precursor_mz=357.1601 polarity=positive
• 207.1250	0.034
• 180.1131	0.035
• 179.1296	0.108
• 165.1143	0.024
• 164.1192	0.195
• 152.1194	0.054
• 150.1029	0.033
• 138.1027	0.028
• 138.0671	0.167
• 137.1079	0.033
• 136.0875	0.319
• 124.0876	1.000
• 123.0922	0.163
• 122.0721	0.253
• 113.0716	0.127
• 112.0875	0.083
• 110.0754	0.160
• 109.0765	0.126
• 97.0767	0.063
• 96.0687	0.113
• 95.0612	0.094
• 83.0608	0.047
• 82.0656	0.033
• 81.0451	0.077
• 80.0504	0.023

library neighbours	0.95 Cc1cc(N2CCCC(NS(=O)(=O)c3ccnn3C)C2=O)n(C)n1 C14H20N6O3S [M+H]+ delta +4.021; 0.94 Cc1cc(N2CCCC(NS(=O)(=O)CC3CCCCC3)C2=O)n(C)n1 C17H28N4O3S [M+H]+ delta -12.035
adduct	[M+H]+
neutral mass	356.1518
candidate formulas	C15H24N4O4S (+2.8 ppm), C17H22F2N2O4 (-5.4 ppm), C14H28O8S (+6.6 ppm), C12H28N4O4S2 (-6.7 ppm); 67 CHNOPSFCl formulas within 10 ppm
formula	C15H24N4O4S
groups	lactam; sulfonamide; pyrazole
smiles	Cc1cc(N2CCCC(NS(=O)(=O)CC3CCOC3)C2=O)n(C)n1
instrument	Bruker timsTOF Pro 2
collision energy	60 eV
ccs	182.3
